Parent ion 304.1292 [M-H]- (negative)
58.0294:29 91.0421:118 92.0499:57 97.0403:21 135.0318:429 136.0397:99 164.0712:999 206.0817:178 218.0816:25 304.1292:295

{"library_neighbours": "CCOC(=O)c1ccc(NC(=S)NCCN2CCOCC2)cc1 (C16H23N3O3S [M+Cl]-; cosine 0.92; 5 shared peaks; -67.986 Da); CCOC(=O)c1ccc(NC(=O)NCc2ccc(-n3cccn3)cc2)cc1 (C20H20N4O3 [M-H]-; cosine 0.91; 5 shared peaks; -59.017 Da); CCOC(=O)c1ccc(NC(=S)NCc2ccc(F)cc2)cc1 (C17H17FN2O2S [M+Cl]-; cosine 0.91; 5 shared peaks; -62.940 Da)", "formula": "C15H19N3O4", "smiles": "CCOC(=O)c1ccccc1NC(=O)CC1NCCNC1=O", "name": "Ethyl 2-[[2-(3-oxopiperazin-2-yl)acetyl]amino]benzoate", "instrument": "Orbitrap ID-X", "collision_energy": "stepped or merged NCE 20/30/60"}
